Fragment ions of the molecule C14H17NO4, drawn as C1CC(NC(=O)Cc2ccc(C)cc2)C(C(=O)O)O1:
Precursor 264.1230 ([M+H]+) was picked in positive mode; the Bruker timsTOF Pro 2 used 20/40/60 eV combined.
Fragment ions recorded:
# 质荷比  相对强度  归属
77.0392  14  C6H5+
79.0548  12  C6H7+
86.0607  28  C4H8NO+
103.0548  9  C8H7+
105.0704  100  C8H9+
132.0660  27  C5H10NO3+
218.1178  15  C13H16NO2+
